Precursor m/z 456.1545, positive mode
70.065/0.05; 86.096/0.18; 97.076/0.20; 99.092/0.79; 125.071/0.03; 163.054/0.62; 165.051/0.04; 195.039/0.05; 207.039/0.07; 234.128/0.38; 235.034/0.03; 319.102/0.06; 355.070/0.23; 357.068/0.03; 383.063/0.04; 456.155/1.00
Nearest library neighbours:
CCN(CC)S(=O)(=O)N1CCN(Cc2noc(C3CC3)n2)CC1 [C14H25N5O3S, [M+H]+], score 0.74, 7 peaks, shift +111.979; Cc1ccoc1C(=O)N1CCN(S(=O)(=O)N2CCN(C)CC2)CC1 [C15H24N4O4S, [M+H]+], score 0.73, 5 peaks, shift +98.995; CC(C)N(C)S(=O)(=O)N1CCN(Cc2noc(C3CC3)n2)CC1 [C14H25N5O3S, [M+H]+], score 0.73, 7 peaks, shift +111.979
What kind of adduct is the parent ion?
[M+H]+
Possible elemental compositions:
C21H22ClN7O3 (-0.1 ppm), C19H26FN5O3S2 (+2.4 ppm), C14H32F2N3O5PS2 (-3.7 ppm); 257 CHNOPSFCl formulas within 10 ppm
What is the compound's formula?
C19H26FN5O3S2
In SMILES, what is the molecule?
C1CN(CC(=O)Nc2nc(-c3ccc(F)cc3)cs2)CCN1S(=O)(=O)N(CC)CC
Which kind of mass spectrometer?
Bruker timsTOF Pro 2
Which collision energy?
stepped 20/40/60 eV
Collision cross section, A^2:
199.4
